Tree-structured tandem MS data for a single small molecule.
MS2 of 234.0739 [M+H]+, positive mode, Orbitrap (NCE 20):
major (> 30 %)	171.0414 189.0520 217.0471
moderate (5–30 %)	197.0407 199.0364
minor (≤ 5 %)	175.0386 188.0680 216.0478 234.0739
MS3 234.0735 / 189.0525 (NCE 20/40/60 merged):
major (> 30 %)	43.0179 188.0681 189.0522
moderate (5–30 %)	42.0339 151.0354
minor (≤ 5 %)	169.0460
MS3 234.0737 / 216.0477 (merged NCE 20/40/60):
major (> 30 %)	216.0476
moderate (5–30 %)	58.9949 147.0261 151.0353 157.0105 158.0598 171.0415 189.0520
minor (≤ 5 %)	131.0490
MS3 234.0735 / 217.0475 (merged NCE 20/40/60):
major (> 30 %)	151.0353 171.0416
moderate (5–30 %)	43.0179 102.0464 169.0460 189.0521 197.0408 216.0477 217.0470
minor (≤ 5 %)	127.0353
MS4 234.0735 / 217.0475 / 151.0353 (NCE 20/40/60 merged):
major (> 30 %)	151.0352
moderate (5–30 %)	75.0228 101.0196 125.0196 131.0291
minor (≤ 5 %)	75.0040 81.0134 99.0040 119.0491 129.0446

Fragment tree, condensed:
C10H11F3NO2+, minus CH3NO gives C9H8F3O+
C10H11F3NO2+, minus H3N gives C10H8F3O2+, minus CH3FO2 gives C9H5F2+
Q: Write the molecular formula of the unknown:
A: C10H10F3NO2
Q: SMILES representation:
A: CC(N)(C(=O)O)c1cccc(C(F)(F)F)c1
